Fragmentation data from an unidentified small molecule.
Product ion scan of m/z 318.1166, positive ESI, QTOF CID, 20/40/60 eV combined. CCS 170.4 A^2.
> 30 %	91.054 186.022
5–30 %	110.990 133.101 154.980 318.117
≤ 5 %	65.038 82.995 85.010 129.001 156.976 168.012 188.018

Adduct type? [M+H]+
Formula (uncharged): C17H19NO3S
Proposed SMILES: CCC(Cc1ccccc1)N(C)C(=O)c1ccc(C(=O)O)s1
Give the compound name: 5-[methyl(1-phenylbutan-2-yl)carbamoyl]thiophene-2-carboxylic acid
